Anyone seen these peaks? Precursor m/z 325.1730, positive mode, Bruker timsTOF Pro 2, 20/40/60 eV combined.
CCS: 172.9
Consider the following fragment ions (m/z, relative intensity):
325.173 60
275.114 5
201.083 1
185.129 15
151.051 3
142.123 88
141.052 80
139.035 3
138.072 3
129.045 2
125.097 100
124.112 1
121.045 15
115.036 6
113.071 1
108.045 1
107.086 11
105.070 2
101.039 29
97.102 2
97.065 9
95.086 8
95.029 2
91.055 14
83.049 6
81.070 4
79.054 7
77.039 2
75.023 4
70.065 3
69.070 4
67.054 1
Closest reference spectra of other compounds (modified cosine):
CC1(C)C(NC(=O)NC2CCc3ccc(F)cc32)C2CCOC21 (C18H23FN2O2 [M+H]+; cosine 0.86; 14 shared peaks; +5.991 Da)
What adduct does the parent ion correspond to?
[M+H]+
Molecule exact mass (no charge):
324.1649
What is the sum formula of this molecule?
C17H22F2N2O2
Precursor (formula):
C17H23F2N2O2+
Which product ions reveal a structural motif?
91.055 = benzyl/tropylium
Structure, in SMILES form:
CC(NC(=O)NC1C2CCOC2C1(C)C)c1ccc(F)c(F)c1
